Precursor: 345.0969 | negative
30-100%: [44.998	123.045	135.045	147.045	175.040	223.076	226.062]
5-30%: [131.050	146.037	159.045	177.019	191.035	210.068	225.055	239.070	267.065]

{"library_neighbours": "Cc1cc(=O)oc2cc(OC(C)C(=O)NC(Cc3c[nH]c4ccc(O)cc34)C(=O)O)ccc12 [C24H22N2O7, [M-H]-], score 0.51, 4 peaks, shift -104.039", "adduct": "[M-H]-", "formula": "C18H18O7", "class": "Ethers", "groups": "lactone; phenol; methoxy; benzene ring", "smiles": "c1(O)c(O)c2c(c(C)c1Oc1cc(C)cc(O)c1COC)COC2=O", "instrument": "Orbitrap ID-X", "collision_energy": "NCE 60"}
